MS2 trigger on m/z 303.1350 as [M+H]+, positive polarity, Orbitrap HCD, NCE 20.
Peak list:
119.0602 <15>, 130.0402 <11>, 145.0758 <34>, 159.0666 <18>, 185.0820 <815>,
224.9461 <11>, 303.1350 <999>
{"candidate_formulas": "C13H19FN2O5 (-0.3 ppm), C10H24Cl2N4O2 (+0.3 ppm), C9H24ClN4O3P (+0.9 ppm), C17H14N6 (-0.9 ppm), C14H20F2N2OS (+4.2 ppm); 20 CHNOPSFCl formulas within 5 ppm", "formula": "C17H14N6", "fragments": "185.0820 C10H9N4+; 145.0758 C9H9N2+", "groups": "benzene ring; pyridine; imidazole; pyrimidine", "smiles": "c1nc(N2CC(n3cnc4ccccc43)C2)c2ccncc2n1"}
